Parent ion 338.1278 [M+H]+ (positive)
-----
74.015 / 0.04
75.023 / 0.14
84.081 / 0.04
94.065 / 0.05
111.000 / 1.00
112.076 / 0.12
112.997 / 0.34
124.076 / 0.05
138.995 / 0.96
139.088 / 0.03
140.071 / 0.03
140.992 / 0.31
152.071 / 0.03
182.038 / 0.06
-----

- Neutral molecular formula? C16H20ClN3O3
- Any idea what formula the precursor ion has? C16H21ClN3O3+
- Exercise: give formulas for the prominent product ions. 138.995 C7H4ClO+; 111.000 C6H4Cl+; 75.023 C6H3+
- Structural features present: amide, lactam, benzene ring, aryl chloride
- SMILES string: CN1CCC(C(=O)NCCNC(=O)c2ccccc2Cl)CC1=O
- Instrument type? Bruker timsTOF Pro 2
- Energy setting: 60 eV
- CCS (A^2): 171.5
